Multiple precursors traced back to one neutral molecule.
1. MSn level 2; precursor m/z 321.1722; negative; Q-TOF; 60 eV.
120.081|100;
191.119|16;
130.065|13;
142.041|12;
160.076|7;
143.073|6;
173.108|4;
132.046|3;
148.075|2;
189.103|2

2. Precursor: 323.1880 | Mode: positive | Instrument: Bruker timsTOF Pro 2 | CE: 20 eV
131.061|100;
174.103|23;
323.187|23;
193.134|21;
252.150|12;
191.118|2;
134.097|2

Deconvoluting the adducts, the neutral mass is 322.1795 from 321.1722 as [M-H]-, 322.1807 from 323.1880 as [M+H]+.
Q: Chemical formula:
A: C19H22N4O
Q: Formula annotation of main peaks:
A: from the [M-H]- precursor, 191.119 C11H15N2O-; 160.076 C10H10NO-; 142.041 C8H4N3-; 130.065 C9H8N-; 120.081 C8H10N-
Q: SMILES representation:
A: CCc1ccccc1NC(=O)CN(C)Cc1ccc2cn[nH]c2c1
